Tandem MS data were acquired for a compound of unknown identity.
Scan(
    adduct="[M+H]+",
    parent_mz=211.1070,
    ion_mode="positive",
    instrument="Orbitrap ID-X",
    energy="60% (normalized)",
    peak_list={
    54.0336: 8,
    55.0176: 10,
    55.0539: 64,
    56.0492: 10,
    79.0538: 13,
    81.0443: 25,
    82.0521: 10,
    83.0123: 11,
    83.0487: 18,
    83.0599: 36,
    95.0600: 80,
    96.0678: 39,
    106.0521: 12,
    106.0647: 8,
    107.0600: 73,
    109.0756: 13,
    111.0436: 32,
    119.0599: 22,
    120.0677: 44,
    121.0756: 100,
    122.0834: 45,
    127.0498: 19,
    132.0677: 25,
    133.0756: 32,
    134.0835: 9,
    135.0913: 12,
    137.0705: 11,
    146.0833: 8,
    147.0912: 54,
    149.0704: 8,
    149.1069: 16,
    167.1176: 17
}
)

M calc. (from [M+H]+): 211.1070 - 1.0073 = 210.0997 Da
Within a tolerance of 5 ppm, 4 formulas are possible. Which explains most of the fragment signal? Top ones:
C5H15ClN6O +0.7 ppm, 8%
C8H16F2N2S -2.4 ppm, 19%
C10H14N2O3 -3.4 ppm, 100%
A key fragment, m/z 147.0912, matches C9H11N2+ derived from C10H14N2O3 and has no counterpart in C8H16F2N2S.
Top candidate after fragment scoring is C10H14N2O3 at -3.4 ppm with RDBE 5.
Fragment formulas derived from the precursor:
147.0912 C9H11N2+, loss of CH4O3
122.0834 C7H10N2+, loss of C3H5O3
121.0756 C7H9N2+, loss of C3H6O3
120.0677 C7H8N2+, loss of C3H7O3
107.0600 C6H7N2+, loss of C4H8O3
96.0678 C5H8N2+, loss of C5H7O3
95.0600 C5H7N2+, loss of C5H8O3
83.0599 C4H7N2+, loss of C6H8O3
55.0539 C4H7+, loss of C6H8N2O3
Here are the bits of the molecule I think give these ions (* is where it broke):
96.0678 *C(*)c1nccn1C
95.0600 *C(*)c1nccn1C
83.0599 *c1nccn1C
Conclusion: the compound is Cn1ccnc1C1OCCCC1C(=O)O, formula C10H14N2O3.
